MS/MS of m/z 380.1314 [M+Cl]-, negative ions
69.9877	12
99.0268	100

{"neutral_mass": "345.1623", "formula": "C17H23N5OS", "precursor_ion": "C17H23ClN5OS-", "smiles": "c1cc(N2CCC(CNC(=O)c3snnc3CCC)CC2)ccn1", "instrument": "Orbitrap ID-X", "collision_energy": "NCE 60%"}
